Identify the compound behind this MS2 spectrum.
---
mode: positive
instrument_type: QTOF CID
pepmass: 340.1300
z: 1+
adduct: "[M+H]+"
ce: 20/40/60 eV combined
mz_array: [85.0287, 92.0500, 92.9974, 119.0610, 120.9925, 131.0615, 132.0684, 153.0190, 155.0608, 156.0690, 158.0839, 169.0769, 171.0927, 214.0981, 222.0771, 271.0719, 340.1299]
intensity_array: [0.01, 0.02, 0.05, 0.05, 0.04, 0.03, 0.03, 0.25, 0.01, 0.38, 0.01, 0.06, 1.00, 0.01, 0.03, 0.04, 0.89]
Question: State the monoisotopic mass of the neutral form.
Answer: 339.1219
Question: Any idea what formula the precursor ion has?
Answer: C18H18N3O4+
Question: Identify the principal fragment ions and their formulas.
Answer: 171.0927 C11H11N2+, 169.0769 C11H9N2+, 156.0690 C10H8N2+, 153.0190 C7H5O4+, 120.9925 C6HO3+, 119.0610 C7H7N2+, 92.9974 C5HO2+
Question: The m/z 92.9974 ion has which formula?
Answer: C5HO2+
Question: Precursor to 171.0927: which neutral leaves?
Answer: C7H7NO4
Question: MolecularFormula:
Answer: C18H17N3O4
Question: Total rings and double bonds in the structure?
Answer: 12
Question: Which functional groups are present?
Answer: ester; amide; methoxy; benzene ring; pyrrolidine; furan; imidazole
Question: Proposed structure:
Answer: COC(=O)c1coc(C(=O)N2CCCC2c2nc3ccccc3[nH]2)c1
